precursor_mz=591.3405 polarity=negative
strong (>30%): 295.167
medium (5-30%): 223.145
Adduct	[2M-H]-
Formula	C15H24N2O4
Fragments	295.167 C15H23N2O4-; 223.145 C12H19N2O2-
Smiles	O=C(O)CCNC(=O)C1CC(=O)N(C2CCCCCC2)C1
Instrument	Bruker timsTOF Pro 2
Collision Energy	40 eV
Ccs	233.0
